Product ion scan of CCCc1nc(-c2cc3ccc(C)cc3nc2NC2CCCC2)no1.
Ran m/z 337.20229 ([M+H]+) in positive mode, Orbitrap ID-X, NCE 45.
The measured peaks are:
71.04896 4
199.09760 100 C11H11N4+
251.12895 6 C15H15N4+
269.13953 41 C15H17N4O+
281.13950 3 C16H17N4O+
337.20160 5 C20H25N4O+
